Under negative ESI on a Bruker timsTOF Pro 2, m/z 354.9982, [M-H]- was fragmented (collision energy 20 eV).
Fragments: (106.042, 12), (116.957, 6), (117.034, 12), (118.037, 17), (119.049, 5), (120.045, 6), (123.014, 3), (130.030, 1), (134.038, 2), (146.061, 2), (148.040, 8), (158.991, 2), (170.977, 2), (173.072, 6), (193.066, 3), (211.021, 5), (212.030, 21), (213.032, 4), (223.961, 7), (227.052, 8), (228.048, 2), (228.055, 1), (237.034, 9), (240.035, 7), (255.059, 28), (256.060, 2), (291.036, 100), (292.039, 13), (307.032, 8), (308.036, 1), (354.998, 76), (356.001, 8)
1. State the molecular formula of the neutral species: C14H13ClN2O3S2
2. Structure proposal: CC(NS(=O)(=O)Cc1noc2ccccc12)c1ccc(Cl)s1
3. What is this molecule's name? 1-(1,2-benzoxazol-3-yl)-N-[1-(5-chlorothiophen-2-yl)ethyl]methanesulfonamide
